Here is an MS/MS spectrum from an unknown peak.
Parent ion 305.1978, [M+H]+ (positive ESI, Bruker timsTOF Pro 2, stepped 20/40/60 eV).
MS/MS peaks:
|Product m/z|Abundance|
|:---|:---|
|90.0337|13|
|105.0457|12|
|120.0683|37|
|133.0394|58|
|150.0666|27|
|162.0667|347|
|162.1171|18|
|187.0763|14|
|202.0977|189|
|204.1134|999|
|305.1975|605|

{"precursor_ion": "C16H25N4O2+", "fragments": "204.1134 C11H14N3O+; 202.0977 C11H12N3O+; 162.0667 C8H8N3O+; 133.0394 C7H5N2O+; 120.0683 C7H8N2+", "formula": "C16H24N4O2", "smiles": "O=C(NCc1ccnc(N2CCCC2)c1)N1CCC(O)CC1"}
